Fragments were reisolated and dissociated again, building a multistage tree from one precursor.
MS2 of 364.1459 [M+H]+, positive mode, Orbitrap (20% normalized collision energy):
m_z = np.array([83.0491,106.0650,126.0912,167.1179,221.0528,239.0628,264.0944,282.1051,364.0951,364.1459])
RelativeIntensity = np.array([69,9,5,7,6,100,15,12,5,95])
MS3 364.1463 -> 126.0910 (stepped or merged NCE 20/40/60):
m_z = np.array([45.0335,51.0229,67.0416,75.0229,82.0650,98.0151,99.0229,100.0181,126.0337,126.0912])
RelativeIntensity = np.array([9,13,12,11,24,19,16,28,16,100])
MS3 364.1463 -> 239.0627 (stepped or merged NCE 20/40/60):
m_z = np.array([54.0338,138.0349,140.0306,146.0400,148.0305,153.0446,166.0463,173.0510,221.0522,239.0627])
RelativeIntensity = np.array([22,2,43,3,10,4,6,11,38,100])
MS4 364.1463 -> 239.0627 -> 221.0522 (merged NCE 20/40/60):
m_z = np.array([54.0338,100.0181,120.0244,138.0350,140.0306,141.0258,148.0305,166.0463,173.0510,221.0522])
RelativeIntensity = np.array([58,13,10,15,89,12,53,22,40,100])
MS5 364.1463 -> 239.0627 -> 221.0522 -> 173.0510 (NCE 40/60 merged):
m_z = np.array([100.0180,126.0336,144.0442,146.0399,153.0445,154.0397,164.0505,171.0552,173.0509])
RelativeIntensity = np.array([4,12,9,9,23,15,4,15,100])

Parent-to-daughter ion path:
C18H20F2N3O3+ -(C11H8F2N2O2)-> C7H12NO+
{"formula": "C18H19F2N3O3", "smiles": "n1c(C(=O)N2CCOCC23CCOC3)c(C)cn1-c1c(F)cccc1F"}
